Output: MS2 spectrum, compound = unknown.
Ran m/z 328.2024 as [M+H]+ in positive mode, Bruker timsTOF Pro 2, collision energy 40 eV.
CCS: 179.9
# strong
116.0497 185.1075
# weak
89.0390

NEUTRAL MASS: 327.1947
PRECURSOR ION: C19H26N3O2+
FRAGMENTS: 185.1075 C12H13N2+, 116.0497 C8H6N+
FORMULA: C19H25N3O2
RDBE: 9
GROUPS: amide; tertiary amine; nitrile; benzene ring; pyrrolidine
SMILES: N#Cc1ccccc1CN1CCCC1C(=O)NCC1CCOCC1
